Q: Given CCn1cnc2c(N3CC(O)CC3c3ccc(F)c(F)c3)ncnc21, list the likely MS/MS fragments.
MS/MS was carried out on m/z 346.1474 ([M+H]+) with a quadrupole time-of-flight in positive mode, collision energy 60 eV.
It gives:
mz,intensity,formula
93.033,13,
106.041,18,
119.036,26,
120.045,36,
121.053,33,
133.052,10,
135.055,11,
136.062,13,C5H6N5+
145.047,19,
146.059,45,
148.069,47,
149.075,54,C10H10F+
151.062,16,
160.063,13,
161.046,100,C7H5N4O+
164.044,24,C10H6F2+
172.062,32,
178.073,26,C7H8N5O+
189.078,9,C9H9N4O+
206.104,18,C9H12N5O+
